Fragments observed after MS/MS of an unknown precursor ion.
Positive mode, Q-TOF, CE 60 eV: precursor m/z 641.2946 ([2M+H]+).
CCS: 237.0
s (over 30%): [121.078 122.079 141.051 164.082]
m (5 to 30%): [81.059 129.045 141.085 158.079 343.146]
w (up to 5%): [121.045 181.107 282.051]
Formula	C16H18F2N4O
Name	1-[1-(2,6-difluorophenyl)ethyl]-3-(4,5,6,7-tetrahydro-1H-indazol-6-yl)urea
Smiles	CC(NC(=O)NC1CCc2cn[nH]c2C1)c1c(F)cccc1F
